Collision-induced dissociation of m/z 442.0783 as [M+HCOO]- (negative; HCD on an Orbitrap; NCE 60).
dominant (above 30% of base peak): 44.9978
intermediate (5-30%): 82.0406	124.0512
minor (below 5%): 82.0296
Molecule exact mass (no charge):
397.0805
Formula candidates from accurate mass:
C10H19ClF3N5O4S (+0.7 ppm), C13H15N7O6S (-0.9 ppm), C18H15ClF3N3O2 (-1.0 ppm), C21H19NO3S2 (-1.4 ppm); 94 CHNOPSFCl formulas within 5 ppm
What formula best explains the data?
C18H15ClF3N3O2
Top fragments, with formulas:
124.0512 C5H6N3O-; 82.0406 C3H4N3-
What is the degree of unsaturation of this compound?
11
To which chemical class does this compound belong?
Benzenoids > Benzene and substituted derivatives > Diphenylethers
Functional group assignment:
alcohol; benzene ring; trifluoromethyl; aryl chloride
Give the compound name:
Mefentrifluconazole
Proposed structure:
CC(O)(Cn1cncn1)c1ccc(Oc2ccc(Cl)cc2)cc1C(F)(F)F
